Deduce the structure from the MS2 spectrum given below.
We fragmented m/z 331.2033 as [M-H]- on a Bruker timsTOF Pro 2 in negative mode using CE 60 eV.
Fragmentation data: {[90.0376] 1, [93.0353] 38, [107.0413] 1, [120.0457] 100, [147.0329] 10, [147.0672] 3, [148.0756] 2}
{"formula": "C19H28N2O3", "smiles": "CC(C)C(NC1CCOCC1)C(=O)Nc1ccc2c(c1)CCCO2"}
